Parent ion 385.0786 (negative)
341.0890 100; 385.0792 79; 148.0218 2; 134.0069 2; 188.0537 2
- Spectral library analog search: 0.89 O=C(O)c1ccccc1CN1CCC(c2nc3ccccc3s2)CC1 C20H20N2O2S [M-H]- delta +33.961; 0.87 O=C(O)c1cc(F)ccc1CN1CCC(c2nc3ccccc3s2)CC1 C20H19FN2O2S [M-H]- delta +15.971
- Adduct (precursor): [M-H]-
- Exact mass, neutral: 386.0856
- Formulas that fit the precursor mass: C11H21ClFN6O2PS (+0.5 ppm), C20H19ClN2O2S (+0.8 ppm), C16H18O11 (+2.5 ppm), C16H17F2N2O5P (+4.0 ppm), C12H16Cl2N10O (-7.0 ppm); 187 CHNOPSFCl formulas within 10 ppm
- Predicted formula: C20H19ClN2O2S
- Which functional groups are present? carboxylic acid, tertiary amine, benzene ring, piperidine, thiazole, aryl chloride
- Putative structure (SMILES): O=C(O)c1cccc(Cl)c1CN1CCC(c2nc3ccccc3s2)CC1
- Instrument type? Bruker timsTOF Pro 2
- Collision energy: stepped 20/40/60 eV
- Collision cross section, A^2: 198.0
